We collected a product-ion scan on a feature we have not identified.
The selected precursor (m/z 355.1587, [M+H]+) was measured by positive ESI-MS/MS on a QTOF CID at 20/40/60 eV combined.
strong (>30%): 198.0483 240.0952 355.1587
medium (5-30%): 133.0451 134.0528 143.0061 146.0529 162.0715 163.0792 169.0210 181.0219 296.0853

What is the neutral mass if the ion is [M+H]+? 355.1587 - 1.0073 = 354.1514 Da.
63 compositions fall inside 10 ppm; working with C18H24ClFN2O2 (+1.1 ppm; RDBE 7).
Can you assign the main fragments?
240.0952 C13H16ClFN+, loss of C5H9NO2
198.0483 C10H10ClFN+, loss of C8H15NO2
181.0219 C10H7ClF+, loss of C8H18N2O2
169.0210 C9H7ClF+, loss of C9H18N2O2
163.0792 C10H10FN+, loss of C8H15ClNO2
162.0715 C10H9FN+, loss of C8H16ClNO2
146.0529 C10H7F+, loss of C8H18ClN2O2
143.0061 C7H5ClF+, loss of C11H20N2O2
134.0528 C9H7F+, loss of C9H18ClN2O2
Substructures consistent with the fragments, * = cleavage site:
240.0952 *C1CCN(C(C)C)C1c1ccc(Cl)c(F)c1
143.0061 *C(*)c1ccc(Cl)c(F)c1
Compound: 2-{[2-(4-chloro-3-fluorophenyl)-1-(propan-2-yl)pyrrolidin-3-yl]amino}-2-cyclopropylacetic acid. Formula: C18H24ClFN2O2. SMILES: CC(C)N1CCC(NC(C(=O)O)C2CC2)C1c1ccc(Cl)c(F)c1.
